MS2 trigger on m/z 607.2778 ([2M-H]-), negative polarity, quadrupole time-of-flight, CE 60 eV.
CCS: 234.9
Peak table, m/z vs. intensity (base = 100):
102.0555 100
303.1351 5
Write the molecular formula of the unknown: C16H20N2O4
For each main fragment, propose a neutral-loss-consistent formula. 303.1351 C16H19N2O4-, 102.0555 C4H8NO2-
Write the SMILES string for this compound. CCC(NC(=O)Cc1ccc(N2CCCC2=O)cc1)C(=O)O
